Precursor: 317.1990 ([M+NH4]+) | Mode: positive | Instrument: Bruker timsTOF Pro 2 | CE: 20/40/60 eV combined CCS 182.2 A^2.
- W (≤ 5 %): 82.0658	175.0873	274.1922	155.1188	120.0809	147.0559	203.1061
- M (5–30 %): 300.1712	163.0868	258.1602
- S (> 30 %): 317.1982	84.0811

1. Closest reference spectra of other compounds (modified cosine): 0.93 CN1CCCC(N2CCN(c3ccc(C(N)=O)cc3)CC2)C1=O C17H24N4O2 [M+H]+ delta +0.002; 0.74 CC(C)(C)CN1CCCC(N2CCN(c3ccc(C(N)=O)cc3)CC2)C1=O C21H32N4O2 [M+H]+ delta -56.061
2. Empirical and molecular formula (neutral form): C14H25N3O2S
3. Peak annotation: 300.1712 C14H26N3O2S+; 258.1602 C12H24N3OS+; 120.0809 C8H10N+; 84.0811 C5H10N+; 82.0658 C5H8N+
4. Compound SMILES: CC1CCN(Cc2c[nH]nc2C(C)(C)C)CCS1(=O)=O
